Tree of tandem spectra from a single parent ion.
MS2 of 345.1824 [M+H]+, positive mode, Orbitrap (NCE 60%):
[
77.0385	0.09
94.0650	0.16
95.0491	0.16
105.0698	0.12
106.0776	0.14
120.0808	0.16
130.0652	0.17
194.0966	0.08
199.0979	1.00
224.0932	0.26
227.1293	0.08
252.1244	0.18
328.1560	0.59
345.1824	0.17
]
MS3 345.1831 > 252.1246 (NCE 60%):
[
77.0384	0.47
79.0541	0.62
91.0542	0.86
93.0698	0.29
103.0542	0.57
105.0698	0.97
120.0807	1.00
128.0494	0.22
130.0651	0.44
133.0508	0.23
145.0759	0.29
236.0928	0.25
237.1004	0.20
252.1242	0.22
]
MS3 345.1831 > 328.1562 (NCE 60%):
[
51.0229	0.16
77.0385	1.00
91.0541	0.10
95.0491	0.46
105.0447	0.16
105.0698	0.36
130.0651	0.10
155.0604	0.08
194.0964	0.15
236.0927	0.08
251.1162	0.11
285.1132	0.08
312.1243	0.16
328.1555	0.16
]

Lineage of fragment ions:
C20H21N6+ -(C6H7N)-> C14H14N5+
C20H21N6+ -(H3N)-> C20H18N5+
1. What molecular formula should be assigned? C20H20N6
2. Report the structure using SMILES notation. Cc1ccc(Nc2nc(Nc3ccccc3)c3cnn(C)c3n2)cc1C
